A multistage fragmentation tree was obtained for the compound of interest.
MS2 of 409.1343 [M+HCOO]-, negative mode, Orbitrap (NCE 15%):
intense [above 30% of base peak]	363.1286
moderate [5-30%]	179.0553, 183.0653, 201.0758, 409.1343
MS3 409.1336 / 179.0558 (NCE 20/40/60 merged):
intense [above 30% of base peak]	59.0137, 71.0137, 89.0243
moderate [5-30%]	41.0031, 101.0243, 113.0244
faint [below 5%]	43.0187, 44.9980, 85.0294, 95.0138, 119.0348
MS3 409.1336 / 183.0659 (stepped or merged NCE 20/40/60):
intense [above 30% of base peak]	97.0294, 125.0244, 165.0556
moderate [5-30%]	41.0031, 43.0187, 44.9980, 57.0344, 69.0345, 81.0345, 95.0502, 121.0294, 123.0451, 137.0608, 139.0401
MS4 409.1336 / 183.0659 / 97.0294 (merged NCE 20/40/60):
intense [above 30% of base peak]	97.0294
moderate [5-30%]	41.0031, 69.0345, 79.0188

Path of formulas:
C16H25O12-, minus C10H14O6 gives C6H11O6-
C16H25O12-, minus C7H14O8 gives C9H11O4-, minus C4H6O2 gives C5H5O2-
Formula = C15H24O10
Class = Terpene glycosides
Np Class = Terpenoids > Monoterpenoids
Smiles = CC1(O)CC(O)C2(O)C=COC(OC3OC(CO)C(O)C(O)C3O)C12
Name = Harpagide
